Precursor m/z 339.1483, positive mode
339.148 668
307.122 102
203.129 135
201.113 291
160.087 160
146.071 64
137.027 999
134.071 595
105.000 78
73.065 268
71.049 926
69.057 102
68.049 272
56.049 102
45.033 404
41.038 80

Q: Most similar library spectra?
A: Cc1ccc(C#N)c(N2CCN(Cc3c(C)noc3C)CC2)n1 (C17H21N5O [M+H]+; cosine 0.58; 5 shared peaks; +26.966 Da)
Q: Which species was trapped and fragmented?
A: [M+H]+
Q: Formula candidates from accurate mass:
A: C13H24F2N4S2 (-0.1 ppm), C15H22N4O3S (-0.7 ppm), C23H18N2O (-2.6 ppm), C17H23ClN2O3 (+3.9 ppm); 24 CHNOPSFCl formulas within 5 ppm
Q: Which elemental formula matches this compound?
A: C15H22N4O3S
Q: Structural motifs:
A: methoxy, nitrile, sulfonamide, pyridine, piperazine
Q: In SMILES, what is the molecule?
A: c1cnc(N2CCN(S(=O)(=O)CCCOC)CC2)c(C#N)c1C
Q: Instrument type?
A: Orbitrap ID-X
Q: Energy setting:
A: NCE 20/30/60 merged
